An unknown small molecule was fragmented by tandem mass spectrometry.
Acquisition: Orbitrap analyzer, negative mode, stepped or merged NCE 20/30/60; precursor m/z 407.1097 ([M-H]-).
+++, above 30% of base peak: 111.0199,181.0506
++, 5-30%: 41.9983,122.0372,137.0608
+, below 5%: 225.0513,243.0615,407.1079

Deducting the [M-H]- adduct from the precursor gives 407.1097 + 1.0073 = 408.1170 Da.
Searched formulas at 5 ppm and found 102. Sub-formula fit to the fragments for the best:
C14H16F4N6O4 +0.1 ppm, 100%
C14H25ClN6O2S2 +0.2 ppm, 100%
C18H20N2O9 +0.2 ppm, 100%
C13H17N10O4P -0.5 ppm, 100%
C14H17ClN10O3 -0.9 ppm, 100%
Parsimony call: C18H20N2O9 (+0.2 ppm, RDBE 10) beats C14H16F4N6O4, which covers the fragments equally but needs more heteroatom kinds.
Explaining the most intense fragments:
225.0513 C9H9N2O5-, loss of C9H10O4
181.0506 C9H9O4-, loss of C9H10N2O5
137.0608 C8H9O2-, loss of C10H10N2O7
122.0372 C7H6O2-, loss of C11H13N2O7
111.0199 C4H3N2O2-, loss of C14H16O7
41.9983 CNO-, loss of C17H19NO8; cyanate
For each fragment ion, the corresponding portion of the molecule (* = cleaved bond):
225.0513 *C1C(CO)OC(n2ccc(=O)[nH]c2=O)C1O
181.0506 *OC(=O)c1c(C)cc(O)cc1OC
137.0608 *c1c(C)cc(O)cc1OC
111.0199 *n1ccc(=O)[nH]c1=O
We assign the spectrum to Kipukasin I, formula C18H20N2O9, SMILES COc1cc(O)cc(C)c1C(=O)OC1C(CO)OC(n2ccc(=O)[nH]c2=O)C1O.
Biosynthetic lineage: Carbohydrates / Nucleosides
Known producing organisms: Aspergillus versicolor
